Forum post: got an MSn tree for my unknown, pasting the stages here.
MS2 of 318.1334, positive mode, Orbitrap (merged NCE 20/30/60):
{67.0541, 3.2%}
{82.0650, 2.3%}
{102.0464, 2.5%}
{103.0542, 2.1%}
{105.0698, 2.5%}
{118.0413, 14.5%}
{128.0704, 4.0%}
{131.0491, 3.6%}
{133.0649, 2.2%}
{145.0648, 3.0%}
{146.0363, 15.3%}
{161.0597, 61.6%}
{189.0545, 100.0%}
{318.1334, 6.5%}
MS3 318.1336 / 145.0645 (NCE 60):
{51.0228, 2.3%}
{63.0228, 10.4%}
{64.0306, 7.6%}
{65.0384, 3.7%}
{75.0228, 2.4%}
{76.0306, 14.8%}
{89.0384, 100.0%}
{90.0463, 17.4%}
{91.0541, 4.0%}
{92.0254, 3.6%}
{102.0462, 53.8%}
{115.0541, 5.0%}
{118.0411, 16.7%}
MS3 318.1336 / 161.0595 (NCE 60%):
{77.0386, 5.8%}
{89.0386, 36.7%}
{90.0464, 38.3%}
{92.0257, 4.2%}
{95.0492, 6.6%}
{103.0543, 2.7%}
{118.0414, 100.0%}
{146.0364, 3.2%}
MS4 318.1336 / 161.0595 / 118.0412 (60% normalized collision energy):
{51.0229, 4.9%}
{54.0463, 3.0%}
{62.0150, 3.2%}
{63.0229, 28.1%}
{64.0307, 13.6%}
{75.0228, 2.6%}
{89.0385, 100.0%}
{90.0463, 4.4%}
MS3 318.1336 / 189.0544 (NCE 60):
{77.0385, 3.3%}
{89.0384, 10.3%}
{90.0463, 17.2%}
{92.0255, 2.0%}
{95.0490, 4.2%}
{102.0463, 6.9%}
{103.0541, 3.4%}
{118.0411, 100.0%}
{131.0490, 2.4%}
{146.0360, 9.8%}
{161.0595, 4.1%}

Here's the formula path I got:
C17H20NO5+, minus C7H11NO4 gives C10H9O+
C17H20NO5+, minus C7H11NO3 gives C10H9O2+, minus C2H3O gives C8H6O+
C17H20NO5+, minus C6H11NO2 gives C11H9O3+
- Which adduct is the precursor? [M+H]+
- Give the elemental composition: C17H19NO5
- Compound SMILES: COc1ccc2c(c1)C=C(C(=O)N1CCC(C(=O)O)CC1)CO2
